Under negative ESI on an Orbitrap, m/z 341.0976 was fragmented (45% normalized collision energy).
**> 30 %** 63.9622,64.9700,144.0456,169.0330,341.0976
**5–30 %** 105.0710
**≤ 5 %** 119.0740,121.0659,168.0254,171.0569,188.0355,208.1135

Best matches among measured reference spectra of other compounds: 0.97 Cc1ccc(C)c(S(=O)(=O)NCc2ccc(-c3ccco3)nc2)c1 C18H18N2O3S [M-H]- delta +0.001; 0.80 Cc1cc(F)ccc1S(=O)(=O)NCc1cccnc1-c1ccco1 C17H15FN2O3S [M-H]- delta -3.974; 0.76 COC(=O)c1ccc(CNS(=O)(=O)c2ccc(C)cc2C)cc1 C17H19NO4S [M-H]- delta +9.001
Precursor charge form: [M-H]-
Calc. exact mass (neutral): 342.1038
Possible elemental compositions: C18H15F5O (+1.7 ppm), C18H18N2O3S (+3.1 ppm), C10H23ClN6OS2 (-4.2 ppm), C18H18F4S (-4.8 ppm), C15H22ClF3OS (+4.9 ppm); 42 CHNOPSFCl formulas within 5 ppm
Formula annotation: C18H18N2O3S
The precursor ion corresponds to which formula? C18H17N2O3S-
Rings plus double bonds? 11
Annotated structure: Cc1ccc(S(=O)(=O)NCc2cncc(-c3ccco3)c2)cc1C
